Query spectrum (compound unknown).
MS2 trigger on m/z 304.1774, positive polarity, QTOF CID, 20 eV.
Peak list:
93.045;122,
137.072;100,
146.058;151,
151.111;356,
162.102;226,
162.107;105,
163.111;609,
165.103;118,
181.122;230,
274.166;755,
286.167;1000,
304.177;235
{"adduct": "[M+H]+", "formula": "C15H21N5O2", "smiles": "COc1nccnc1CNC1CCOC1c1cnn(C)c1C"}
